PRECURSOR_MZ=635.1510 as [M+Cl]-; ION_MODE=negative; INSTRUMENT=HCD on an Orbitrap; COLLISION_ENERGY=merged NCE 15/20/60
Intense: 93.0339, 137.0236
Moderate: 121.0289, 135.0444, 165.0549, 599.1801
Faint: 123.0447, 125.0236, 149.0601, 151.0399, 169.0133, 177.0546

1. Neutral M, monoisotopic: 600.1843
2. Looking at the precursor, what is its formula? C30H32ClO13-
3. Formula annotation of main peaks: 165.0549 C9H9O3-; 137.0236 C7H5O3-; 135.0444 C8H7O2-; 121.0289 C7H5O2-; 93.0339 C6H5O-
4. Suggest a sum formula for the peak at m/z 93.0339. C6H5O-
5. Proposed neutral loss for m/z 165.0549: C21H23ClO10
6. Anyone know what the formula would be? C30H32O13
7. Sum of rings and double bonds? 15
8. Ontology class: Lipids and lipid-like molecules > Prenol lipids
9. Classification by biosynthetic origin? Terpenoids / Monoterpenoids
10. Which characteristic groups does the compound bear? ester; phenol; alcohol; glycoside; benzene ring
11. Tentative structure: CC12CC3(O)OC(O1)C1(COC(=O)c4ccc(O)cc4)C3CC21OC1OC(COC(=O)c2ccccc2)C(O)C(O)C1O
12. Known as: Benzoyloxypaeoniflorin
13. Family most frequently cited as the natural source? Paeoniaceae
